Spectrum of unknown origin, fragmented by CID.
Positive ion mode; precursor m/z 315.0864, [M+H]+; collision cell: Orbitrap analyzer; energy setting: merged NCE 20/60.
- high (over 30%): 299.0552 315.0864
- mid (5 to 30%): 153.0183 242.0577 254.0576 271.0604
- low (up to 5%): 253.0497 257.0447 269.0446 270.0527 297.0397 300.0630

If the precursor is [M+H]+, then M = 315.0864 - 1.0073 = 314.0791 Da.
The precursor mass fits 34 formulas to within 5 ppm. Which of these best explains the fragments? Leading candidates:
C8H16FN4O6P -0.1 ppm, 96%
C17H14O6 +0.3 ppm, 98%
C15H16F2O3S +1.0 ppm, 100%
C10H14N6O4S -1.9 ppm, 86%
Result: C17H14O6 (+0.3 ppm, RDBE 11). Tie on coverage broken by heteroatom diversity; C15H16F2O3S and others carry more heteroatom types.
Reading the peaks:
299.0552 C16H11O6+, loss of CH4
271.0604 C15H11O5+, loss of C2H4O
270.0527 C15H10O5+, loss of C2H5O
254.0576 C15H10O4+, loss of C2H5O2
253.0497 C15H9O4+, loss of C2H6O2
242.0577 C14H10O4+, loss of C3H5O2
153.0183 C7H5O4+, loss of C10H10O2; flavonoid A-ring RDA ion (1,3A+)
Substructures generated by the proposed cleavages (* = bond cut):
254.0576 *c1ccc(-c2cc(=O)c3c(O)cc(O)cc3o2)cc1*
253.0497 *c1ccc(-c2cc(=O)c3c(O)cc(O)cc3o2)cc1*
How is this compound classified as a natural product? Shikimates and Phenylpropanoids / Flavonoids / Flavones
From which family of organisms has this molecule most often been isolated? Asteraceae
We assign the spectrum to 4'-METHYLCHRYSOERIOL, formula C17H14O6, SMILES COc1ccc(-c2cc(=O)c3c(O)cc(O)cc3o2)cc1OC.
